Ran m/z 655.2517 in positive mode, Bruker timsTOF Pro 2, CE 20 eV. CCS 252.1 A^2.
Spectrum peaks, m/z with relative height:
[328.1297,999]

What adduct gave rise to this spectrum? [2M+H]+
Anyone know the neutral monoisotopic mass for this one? 327.1219
Formula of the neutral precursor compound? C17H17N3O4
Can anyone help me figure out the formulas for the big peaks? 328.1297 C17H18N3O4+
